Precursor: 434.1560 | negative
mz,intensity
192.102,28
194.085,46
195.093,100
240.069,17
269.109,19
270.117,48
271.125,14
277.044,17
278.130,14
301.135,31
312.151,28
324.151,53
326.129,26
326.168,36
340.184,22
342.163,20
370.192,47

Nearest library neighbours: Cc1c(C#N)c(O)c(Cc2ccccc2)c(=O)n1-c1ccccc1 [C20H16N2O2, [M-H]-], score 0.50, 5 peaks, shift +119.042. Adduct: [M-H]-. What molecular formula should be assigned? C21H26FN3O4S. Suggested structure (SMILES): C(C)N(CC)C(=O)c1ccc(S(=O)(=O)Nc2cc(F)cc(N3CCOCC3)c2)cc1. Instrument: Orbitrap ID-X. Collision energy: NCE 60%.
